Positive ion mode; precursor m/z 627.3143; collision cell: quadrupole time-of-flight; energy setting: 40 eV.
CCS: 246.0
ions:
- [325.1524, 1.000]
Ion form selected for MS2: [2M+Na]+. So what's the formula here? C17H22N2O3.
